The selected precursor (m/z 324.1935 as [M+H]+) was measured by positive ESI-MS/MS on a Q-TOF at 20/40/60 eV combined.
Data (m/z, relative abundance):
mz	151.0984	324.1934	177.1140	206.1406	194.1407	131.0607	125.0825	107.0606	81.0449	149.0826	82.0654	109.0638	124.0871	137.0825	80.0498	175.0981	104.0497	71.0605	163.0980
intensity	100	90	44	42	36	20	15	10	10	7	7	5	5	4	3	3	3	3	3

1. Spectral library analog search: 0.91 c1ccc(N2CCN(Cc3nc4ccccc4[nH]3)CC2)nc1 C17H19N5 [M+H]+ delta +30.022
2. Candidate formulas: C17H21N7 (+1.2 ppm), C9H25N9O2S (+3.2 ppm), C11H23F2N7O2 (-5.9 ppm); 23 CHNOPSFCl formulas within 10 ppm
3. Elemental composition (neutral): C17H21N7
4. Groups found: tertiary amine, benzene ring, piperazine, imidazole, pyrimidine
5. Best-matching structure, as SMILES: CNc1cc(N2CCN(Cc3nc4ccccc4[nH]3)CC2)ncn1
